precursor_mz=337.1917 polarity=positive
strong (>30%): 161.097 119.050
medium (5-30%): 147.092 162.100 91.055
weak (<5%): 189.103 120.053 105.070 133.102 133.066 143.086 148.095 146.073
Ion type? [M+H]+
Candidate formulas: C21H24N2O2 (+1.9 ppm), C19H29O3P (-3.0 ppm), C20H29ClO2 (-3.5 ppm); 31 CHNOPSFCl formulas within 10 ppm
Best-fit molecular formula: C21H24N2O2
MS2 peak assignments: 161.097 C11H13O+; 147.092 C9H11N2+; 119.050 C8H7O+
What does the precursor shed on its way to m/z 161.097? C10H12N2O
Which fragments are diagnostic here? 91.055 = benzyl/tropylium
Q: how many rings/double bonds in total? 11
Which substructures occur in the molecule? amide, aniline nitrogen, benzene ring
What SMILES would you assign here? C1(C)(C)Cc2cccc(CNc3ccc4c(c3)CCN4C(C)=O)c2O1
MS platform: Bruker timsTOF Pro 2
CE: 40 eV
Collision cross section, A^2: 188.9
